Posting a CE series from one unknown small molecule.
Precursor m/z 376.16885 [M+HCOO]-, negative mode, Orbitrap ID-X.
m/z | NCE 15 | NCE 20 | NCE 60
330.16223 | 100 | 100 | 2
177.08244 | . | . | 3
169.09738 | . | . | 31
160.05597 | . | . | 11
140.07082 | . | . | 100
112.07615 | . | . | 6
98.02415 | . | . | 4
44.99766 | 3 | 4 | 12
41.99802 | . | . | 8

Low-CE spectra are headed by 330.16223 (C18H21FN3O2-); high-CE spectra are headed by 140.07082 (C7H10NO2-).
- Major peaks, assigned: 330.16223 C18H21FN3O2-, 169.09738 C8H13N2O2-, 160.05597 C10H7FN-, 140.07082 C7H10NO2-
- Formula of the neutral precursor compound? C18H22FN3O2
- Which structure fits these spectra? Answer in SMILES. CC(C)NC(=O)C1CC(=O)N(CCc2c[nH]c3ccc(F)cc23)C1
